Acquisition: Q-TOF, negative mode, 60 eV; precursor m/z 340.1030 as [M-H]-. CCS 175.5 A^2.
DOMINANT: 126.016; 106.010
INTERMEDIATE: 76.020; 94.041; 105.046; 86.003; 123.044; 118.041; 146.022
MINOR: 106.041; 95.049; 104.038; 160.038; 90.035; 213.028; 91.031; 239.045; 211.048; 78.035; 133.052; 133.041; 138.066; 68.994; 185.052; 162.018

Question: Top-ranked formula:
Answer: C14H14F3N5O2
Question: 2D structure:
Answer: COC1CN(C(=O)c2cccc(C(F)(F)F)n2)CC1c1c[nH]nn1
